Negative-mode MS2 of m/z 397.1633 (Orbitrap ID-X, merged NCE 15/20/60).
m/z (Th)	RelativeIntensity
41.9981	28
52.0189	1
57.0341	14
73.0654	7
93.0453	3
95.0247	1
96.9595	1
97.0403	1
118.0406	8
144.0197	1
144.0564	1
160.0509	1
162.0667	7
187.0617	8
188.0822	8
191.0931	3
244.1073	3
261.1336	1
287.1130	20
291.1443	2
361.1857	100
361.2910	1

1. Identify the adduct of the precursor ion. [M+Cl]-
2. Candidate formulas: C17H30O8 (-0.5 ppm), C20H33Cl2F (-1.2 ppm), C13H27ClN8O2 (-1.8 ppm), C18H26N4O4 (-4.2 ppm); 23 CHNOPSFCl formulas within 5 ppm
3. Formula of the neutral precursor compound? C18H26N4O4
4. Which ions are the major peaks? 361.1857 C18H25N4O4-, 287.1130 C14H15N4O3-, 188.0822 C10H10N3O-, 57.0341 C3H5O-, 41.9981 CNO-
5. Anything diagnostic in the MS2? 41.9981 = cyanate
6. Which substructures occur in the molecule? amide; carbamate; pyridine
7. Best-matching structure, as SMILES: O=C(OC(C)(C)C)N1CC(NC(=O)c2cccnc2NC(=O)C(C)C)C1
